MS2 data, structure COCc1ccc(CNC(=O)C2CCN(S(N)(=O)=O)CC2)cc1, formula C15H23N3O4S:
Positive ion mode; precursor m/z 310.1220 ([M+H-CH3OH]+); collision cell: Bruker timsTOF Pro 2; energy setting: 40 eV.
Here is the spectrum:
77.0389 <8>; 82.0653 <98>; 84.0807 <55>; 91.0540 <41>; 93.0702 <41>; 109.0058 <8>; 112.0761 <41>; 118.0654 <19>; 119.0730 <29>; 120.0812 <100>; 150.1035 <15>; 163.0540 <75>; 191.0507 <12>; 231.1498 <18>
Ion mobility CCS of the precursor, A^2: 157.4
